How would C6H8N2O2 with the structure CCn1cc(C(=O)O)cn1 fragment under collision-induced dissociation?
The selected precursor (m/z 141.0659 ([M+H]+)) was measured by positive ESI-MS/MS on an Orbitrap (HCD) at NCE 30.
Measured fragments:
mass & I(rel) & Annotation \\
86.0032 & 1.00 &  \\
97.0756 & 0.35 & C5H9N2+ \\
69.0443 & 0.32 & C3H5N2+ \\
113.0341 & 0.22 & C4H5N2O2+ \\
56.0492 & 0.18 &  \\
141.0655 & 0.18 & C6H9N2O2+ \\
95.0236 & 0.10 & C4H3N2O+ \\
95.0600 & 0.07 & C5H7N2+ \\
42.0336 & 0.04 &  \\
123.0549 & 0.03 & C6H7N2O+ \\
70.0647 & 0.03 &  \\
70.0284 & 0.02 &  \\
